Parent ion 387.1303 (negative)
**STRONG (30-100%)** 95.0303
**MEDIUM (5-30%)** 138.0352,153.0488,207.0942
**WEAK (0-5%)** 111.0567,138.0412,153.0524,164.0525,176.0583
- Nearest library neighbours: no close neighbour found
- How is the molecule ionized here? [M-H]-
- Formulas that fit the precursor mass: C12H21FN10S2 (-0.1 ppm), C19H21FN4O2S (+1.7 ppm), C18H20F4N2O3 (-8.8 ppm), C15H22F5N2O2P (+9.5 ppm); 129 CHNOPSFCl formulas within 10 ppm
- State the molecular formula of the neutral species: C19H21FN4O2S
- Suggested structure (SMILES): O=C(Nc1nc2c(s1)CCCC2)N1CCN(C(=O)c2ccc(F)cc2)CC1
- Which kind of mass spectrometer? Bruker timsTOF Pro 2
- Energy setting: 60 eV
- Collision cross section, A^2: 203.5
